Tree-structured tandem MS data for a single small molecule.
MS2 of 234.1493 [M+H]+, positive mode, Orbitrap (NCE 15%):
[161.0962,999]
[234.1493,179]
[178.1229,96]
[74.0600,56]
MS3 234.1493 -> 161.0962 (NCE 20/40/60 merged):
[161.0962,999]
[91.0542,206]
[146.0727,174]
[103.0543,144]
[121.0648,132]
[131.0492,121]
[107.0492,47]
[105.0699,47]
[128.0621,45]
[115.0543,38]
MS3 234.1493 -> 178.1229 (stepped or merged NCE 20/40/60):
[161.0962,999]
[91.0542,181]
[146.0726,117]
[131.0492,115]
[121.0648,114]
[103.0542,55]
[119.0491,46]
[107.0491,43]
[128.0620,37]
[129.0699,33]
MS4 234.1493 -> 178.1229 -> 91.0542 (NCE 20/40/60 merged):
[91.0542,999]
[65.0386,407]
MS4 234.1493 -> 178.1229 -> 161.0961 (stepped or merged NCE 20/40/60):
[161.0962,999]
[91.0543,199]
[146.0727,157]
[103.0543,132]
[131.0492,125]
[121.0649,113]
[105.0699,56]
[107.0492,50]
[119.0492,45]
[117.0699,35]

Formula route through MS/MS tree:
C14H20NO2+ -(C3H7NO)-> C11H13O+
C14H20NO2+ -(C3H4O)-> C11H16NO+ -(C4H9NO)-> C7H7+
C14H20NO2+ -(C3H4O)-> C11H16NO+ -(H3N)-> C11H13O+
{"formula": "C14H19NO2", "smiles": "CCC(=O)NC1CCc2cccc(OC)c2C1", "name": "8-M-PDOT"}
